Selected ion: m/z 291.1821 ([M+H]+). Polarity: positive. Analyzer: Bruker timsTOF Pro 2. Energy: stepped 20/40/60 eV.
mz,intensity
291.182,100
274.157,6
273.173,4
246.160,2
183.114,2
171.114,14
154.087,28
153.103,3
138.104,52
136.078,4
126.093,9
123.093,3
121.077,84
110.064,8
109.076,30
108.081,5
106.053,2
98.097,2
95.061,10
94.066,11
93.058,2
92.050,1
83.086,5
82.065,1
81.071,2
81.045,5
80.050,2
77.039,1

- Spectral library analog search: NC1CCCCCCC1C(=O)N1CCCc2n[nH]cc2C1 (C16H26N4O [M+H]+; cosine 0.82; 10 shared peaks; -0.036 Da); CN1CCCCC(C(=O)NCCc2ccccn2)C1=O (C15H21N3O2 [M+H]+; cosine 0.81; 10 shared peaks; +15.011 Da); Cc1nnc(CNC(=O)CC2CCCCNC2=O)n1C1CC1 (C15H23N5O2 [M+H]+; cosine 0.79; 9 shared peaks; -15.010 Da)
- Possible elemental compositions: C15H22N4O2 (+1.9 ppm), C10H23ClN8 (+4.8 ppm), C14H26O6 (+6.5 ppm), C8H19FN10O (+7.2 ppm); 11 CHNOPSFCl formulas within 10 ppm
- Chemical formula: C15H22N4O2
- Ring/double-bond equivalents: 7
- Groups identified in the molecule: amide, lactam, pyrazole
- Best-matching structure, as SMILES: CCC1CC(C(=O)N2CCCc3n[nH]cc3C2)CC(=O)N1
